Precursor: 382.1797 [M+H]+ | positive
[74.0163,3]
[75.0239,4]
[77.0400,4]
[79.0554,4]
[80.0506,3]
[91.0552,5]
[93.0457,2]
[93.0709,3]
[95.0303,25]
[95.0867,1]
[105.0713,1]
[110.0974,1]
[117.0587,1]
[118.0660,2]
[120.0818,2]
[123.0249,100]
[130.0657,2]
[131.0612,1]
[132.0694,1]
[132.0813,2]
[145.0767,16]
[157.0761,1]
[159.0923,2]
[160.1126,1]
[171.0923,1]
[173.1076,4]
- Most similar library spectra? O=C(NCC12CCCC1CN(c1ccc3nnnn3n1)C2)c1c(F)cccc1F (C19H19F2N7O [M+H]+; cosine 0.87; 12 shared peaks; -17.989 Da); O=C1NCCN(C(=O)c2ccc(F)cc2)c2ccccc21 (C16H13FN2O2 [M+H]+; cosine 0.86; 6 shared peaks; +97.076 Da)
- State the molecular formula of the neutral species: C19H20FN7O
- Propose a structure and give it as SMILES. O=C(NCC12CCCC1CN(c1ccc3nnnn3n1)C2)c1ccccc1F
- Instrument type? Bruker timsTOF Pro 2
- Energy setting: 60 eV
- Collision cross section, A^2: 185.2
